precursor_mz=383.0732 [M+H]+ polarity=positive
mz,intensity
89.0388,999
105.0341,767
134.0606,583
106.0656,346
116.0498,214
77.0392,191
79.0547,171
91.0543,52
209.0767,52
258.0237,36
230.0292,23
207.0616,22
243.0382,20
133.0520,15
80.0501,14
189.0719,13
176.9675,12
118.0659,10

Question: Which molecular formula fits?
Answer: C18H17Cl2FN2O2
Question: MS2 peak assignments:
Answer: 134.0606 C8H8NO+; 116.0498 C8H6N+; 106.0656 C7H8N+; 89.0388 C7H5+; 79.0547 C6H7+
Question: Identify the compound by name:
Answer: 1-{4-[2-(2,4-dichloro-5-fluorophenyl)morpholine-4-carbonyl]phenyl}methanamine
Question: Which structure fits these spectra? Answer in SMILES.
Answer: NCc1ccc(C(=O)N2CCOC(c3cc(F)c(Cl)cc3Cl)C2)cc1
Question: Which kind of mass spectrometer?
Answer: Bruker timsTOF Pro 2
Question: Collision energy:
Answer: 60 eV
Question: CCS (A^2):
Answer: 187.3
